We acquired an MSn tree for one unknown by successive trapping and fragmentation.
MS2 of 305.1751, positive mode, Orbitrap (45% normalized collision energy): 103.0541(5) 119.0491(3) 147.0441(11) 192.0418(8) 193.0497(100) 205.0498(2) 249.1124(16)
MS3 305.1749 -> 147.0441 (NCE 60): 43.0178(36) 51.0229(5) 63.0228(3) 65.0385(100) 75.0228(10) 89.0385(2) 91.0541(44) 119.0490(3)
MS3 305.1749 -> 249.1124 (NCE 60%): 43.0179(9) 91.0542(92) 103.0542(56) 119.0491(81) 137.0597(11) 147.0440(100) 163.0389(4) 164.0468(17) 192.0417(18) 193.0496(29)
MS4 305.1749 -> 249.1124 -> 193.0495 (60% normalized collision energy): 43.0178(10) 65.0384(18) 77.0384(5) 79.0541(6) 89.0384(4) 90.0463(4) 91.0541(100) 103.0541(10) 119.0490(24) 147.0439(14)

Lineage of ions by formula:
C18H25O4+ -(C9H18O2)-> C9H7O2+
C18H25O4+ -(C4H8)-> C14H17O4+ -(C4H8)-> C10H9O4+
Adduct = [M+H]+
Formula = C18H24O4
Smiles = CCCCOc1ccc2c(C)cc(=O)oc2c1OCCCC
